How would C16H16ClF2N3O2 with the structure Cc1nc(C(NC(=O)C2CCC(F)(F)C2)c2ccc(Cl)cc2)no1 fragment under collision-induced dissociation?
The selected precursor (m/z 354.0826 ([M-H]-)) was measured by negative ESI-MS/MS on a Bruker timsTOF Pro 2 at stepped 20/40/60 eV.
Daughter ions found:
83.026 100 C3H3N2O-
150.012 5 C8H5ClN-
171.044 6
207.021 9
237.050 4
249.031 29
257.055 4 C13H12ClF2O-
264.059 2
327.071 3 C15H14ClF2N2O2-
354.082 13 C16H15ClF2N3O2-
